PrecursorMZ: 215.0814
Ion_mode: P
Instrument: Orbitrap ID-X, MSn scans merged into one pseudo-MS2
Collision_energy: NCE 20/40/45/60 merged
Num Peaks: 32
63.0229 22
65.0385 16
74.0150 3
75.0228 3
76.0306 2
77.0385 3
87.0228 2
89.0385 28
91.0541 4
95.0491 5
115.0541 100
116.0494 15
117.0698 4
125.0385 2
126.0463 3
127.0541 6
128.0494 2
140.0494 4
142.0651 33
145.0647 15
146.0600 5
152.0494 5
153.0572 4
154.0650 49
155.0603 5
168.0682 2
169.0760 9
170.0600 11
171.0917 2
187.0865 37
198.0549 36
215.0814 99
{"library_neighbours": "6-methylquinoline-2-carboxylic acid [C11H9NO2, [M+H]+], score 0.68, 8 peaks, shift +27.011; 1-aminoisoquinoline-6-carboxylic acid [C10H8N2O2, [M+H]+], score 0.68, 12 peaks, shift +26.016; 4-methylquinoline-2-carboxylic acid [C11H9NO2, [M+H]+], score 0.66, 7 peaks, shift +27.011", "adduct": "[M+H]+", "formula": "C12H10N2O2", "fragments": "198.0549 C12H8NO2+; 187.0865 C11H11N2O+; 170.0600 C11H8NO+; 169.0760 C11H9N2+; 154.0650 C11H8N+", "diagnostic_ions": "77.0385 = phenyl", "groups": "carboxylic acid, benzene ring, pyridine", "name": "6-amino-5-phenylpyridine-3-carboxylic acid", "smiles": "Nc1ncc(C(=O)O)cc1-c1ccccc1"}
